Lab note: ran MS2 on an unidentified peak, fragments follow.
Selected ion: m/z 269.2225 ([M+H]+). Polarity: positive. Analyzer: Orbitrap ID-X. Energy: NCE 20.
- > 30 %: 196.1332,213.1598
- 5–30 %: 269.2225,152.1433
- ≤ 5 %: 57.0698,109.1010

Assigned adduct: [M+H]+. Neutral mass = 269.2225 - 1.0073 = 268.2152 Da.
C15H28N2O2 (+0.5 ppm, RDBE 3) is the single formula within the 5 ppm limit.
Observed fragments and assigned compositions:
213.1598 C11H21N2O2+, loss of butene (C4H8)
196.1332 C11H18NO2+, loss of C4H11N
152.1433 C10H18N+, loss of C5H11NO2
57.0698 C4H9+, loss of C11H20N2O2; butyl cation
Bond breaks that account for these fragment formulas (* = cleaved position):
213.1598 *OC(=O)N1CCC2(CCC(N)CC2)CC1
57.0698 *C(C)(C)C
Formula C15H28N2O2 - structure C(=O)(OC(C)(C)C)N1CCC2(CCC(N)CC2)CC1.
